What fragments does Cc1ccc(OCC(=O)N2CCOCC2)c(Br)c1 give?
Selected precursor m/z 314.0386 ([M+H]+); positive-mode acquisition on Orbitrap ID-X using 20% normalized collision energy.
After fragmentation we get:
(86.060 0.07) "C4H8NO+" / (87.068 0.08) "C4H9NO+" / (88.076 0.25) "C4H10NO+" / (100.076 0.21) "C5H10NO+" / (128.071 0.16) "C6H10NO2+" / (129.079 0.21) "C6H11NO2+" / (198.975 0.15) "C8H8BrO+" / (314.039 1.00) "C13H17BrNO3+"
